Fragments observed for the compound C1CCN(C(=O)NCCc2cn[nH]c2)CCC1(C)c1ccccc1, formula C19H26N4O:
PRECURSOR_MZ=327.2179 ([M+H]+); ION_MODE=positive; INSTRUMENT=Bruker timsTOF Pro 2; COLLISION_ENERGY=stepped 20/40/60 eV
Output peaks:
77.0394:0.05 <C6H5+>
79.0551:0.04 <C6H7+>
91.0549:0.41 <C7H7+>
95.0612:0.09 <C5H7N2+>
103.0550:0.06 <C8H7+>
105.0342:0.06
105.0705:0.53 <C8H9+>
112.1126:0.05 <C7H14N+>
115.0549:0.06 <C9H7+>
117.0704:0.19 <C9H9+>
129.0703:0.06 <C10H9+>
131.0861:0.21 <C10H11+>
143.0861:0.04 <C11H11+>
145.1012:0.09 <C11H13+>
146.0986:0.04 <C10H12N+>
171.1174:0.06 <C13H15+>
174.1283:0.05 <C12H16N+>
190.1595:0.65 <C13H20N+>
216.1387:1.00 <C14H18NO+>
327.2187:0.85 <C19H27N4O+>
